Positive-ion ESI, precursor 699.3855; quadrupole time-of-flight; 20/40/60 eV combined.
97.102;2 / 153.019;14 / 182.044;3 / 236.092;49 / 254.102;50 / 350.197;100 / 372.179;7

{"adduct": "[2M+H]+", "neutral_mass": "349.1889", "formula": "C19H27NO5", "fragments": "350.197 C19H28NO5+; 254.102 C12H16NO5+; 236.092 C12H14NO4+; 153.019 C7H5O4+", "smiles": "Cc1cc(C(=O)N2CCC(OC3CCC(C)CC3)CC2)oc1C(=O)O"}
